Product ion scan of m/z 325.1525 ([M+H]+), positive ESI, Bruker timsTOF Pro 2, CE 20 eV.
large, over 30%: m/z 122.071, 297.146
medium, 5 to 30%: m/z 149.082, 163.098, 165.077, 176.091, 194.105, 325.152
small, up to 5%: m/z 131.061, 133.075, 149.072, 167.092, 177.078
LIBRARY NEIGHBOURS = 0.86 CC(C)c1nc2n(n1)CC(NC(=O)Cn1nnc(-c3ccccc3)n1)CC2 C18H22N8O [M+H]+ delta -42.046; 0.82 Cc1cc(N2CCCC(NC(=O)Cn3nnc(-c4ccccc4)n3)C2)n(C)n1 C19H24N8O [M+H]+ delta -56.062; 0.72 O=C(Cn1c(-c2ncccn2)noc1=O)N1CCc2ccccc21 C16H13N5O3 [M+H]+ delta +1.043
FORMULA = C15H16N8O
GROUPS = amide; benzene ring
SMILES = O=C(Cn1nnc(-c2ccccc2)n1)NC1CCc2ncnn2C1
